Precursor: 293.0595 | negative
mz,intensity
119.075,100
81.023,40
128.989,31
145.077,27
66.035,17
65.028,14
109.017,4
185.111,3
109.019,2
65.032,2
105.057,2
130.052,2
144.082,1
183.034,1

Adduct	[M-H]-
Formula	C13H14N2O4S
Fragments	128.989 C4H3NO2S-, 119.075 C8H9N-, 109.017 C5H3NO2-, 81.023 C4H3NO-, 66.035 C4H4N-, 65.028 C4H3N-
Rdbe	8
Groups	carboxylic acid; aniline nitrogen; sulfonamide; benzene ring
Smiles	CCc1cccc(NS(=O)(=O)c2c[nH]c(C(=O)O)c2)c1
Instrument	Bruker timsTOF Pro 2
Collision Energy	40 eV
Ccs	162.0
